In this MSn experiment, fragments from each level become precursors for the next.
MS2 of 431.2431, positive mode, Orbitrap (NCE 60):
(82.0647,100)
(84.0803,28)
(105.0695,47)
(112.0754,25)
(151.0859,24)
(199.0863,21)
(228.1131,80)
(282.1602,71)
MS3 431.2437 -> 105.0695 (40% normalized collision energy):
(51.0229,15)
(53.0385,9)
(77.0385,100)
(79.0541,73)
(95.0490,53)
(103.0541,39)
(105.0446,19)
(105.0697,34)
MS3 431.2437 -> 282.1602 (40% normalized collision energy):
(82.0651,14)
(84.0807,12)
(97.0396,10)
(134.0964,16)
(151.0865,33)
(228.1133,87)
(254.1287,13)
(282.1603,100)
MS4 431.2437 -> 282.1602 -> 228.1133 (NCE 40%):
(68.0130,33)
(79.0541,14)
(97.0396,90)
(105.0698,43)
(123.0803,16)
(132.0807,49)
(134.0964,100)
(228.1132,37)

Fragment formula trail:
C26H31N4O2+ -(C18H22N4O2)-> C8H9+
C26H31N4O2+ -(C9H11NO)-> C17H20N3O+ -(C4H6)-> C13H14N3O+
Question: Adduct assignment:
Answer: [M+H]+
Question: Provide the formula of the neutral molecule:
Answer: C26H30N4O2
Question: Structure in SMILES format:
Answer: Cc1cc(C)cc(Oc2cc(N3CCC(C(=O)NCCc4ccccc4)CC3)ncn2)c1
Question: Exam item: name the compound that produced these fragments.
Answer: 1-[6-(3,5-dimethylphenoxy)pyrimidin-4-yl]-N-(2-phenylethyl)piperidine-4-carboxamide
